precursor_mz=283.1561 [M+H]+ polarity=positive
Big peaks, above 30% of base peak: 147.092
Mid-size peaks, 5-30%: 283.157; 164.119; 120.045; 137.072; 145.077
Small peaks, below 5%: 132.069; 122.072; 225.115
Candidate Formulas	C16H18N4O (+2.7 ppm), C14H23N2O2P (-3.2 ppm), C15H23ClN2O (-3.8 ppm), C12H24ClFN2O2 (-7.8 ppm), C13H28ClO2P (-9.6 ppm); 19 CHNOPSFCl formulas within 10 ppm
Formula	C16H18N4O
Fragments	164.119 C9H14N3+, 147.092 C9H11N2+, 145.077 C9H9N2+, 137.072 C7H9N2O+, 120.045 C7H6NO+
Groups	amide; pyridine; pyrimidine
Name	N-[cyclopropyl(4-methylpyrimidin-2-yl)methyl]-2-(pyridin-3-yl)acetamide
Smiles	Cc1ccnc(C(NC(=O)Cc2cccnc2)C2CC2)n1
Instrument	Bruker timsTOF Pro 2
Collision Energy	20 eV
Ccs	176.9
